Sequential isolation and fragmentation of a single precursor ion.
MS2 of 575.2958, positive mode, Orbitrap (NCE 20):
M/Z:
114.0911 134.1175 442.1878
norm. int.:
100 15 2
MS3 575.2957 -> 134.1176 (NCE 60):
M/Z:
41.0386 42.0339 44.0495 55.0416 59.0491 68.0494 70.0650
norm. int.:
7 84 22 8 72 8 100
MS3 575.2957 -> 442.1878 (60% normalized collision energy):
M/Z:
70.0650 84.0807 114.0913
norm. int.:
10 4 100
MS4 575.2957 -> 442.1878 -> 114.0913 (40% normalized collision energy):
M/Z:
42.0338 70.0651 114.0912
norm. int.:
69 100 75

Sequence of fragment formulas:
C30H43N2O9+ -(C24H27NO7)-> C6H16NO2+
C30H43N2O9+ -(C6H15NO2)-> C24H28NO7+ -(C18H16O6)-> C6H12NO+
Adduct: [M+H]+
Formula: C30H42N2O9
Class: Benzophenones
Smiles: CCc1c(O)cc(O)c(C(=O)c2ccc(OCCN3CCOCC3)c(OC)c2)c1CC(=O)N(CCOC)CCOC
